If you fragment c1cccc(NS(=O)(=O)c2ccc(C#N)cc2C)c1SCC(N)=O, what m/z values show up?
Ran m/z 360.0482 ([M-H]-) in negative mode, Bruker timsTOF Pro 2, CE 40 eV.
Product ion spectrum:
(116.0512) 62 [C8H6N-]
(132.0462) 21
(162.0009) 2
(180.0128) 28 [C8H6NO2S-]
(205.0774) 15
(223.0335) 7 [C13H7N2S-]
(237.0495) 100
